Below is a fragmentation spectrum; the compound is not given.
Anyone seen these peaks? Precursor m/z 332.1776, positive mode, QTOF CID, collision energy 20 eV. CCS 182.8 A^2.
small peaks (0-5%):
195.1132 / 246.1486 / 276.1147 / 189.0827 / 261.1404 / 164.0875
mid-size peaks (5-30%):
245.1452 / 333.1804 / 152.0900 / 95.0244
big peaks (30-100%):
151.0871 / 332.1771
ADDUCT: [M+H]+
FORMULA: C18H22FN3O2
GROUPS: amide; benzene ring; morpholine; pyrazole; aryl fluoride
SMILES: CC(C)Cn1cc(C(=O)N2CCOC(c3cccc(F)c3)C2)cn1
